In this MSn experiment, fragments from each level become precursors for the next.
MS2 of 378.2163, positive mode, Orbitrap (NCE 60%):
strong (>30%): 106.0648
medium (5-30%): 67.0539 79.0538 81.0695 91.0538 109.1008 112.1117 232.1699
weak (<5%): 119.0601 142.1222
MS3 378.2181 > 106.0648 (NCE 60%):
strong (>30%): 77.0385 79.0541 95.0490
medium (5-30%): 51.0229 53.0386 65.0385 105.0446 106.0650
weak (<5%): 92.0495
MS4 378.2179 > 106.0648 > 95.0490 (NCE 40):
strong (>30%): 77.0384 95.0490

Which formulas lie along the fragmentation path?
C23H28N3O2+ -(C16H20N2O2)-> C7H8N+
Selected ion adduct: [M+H]+
Elemental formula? C23H27N3O2
Structure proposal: O=C(NC1CCCCCC1CO)C(c1ccccc1)n1cnc2ccccc21
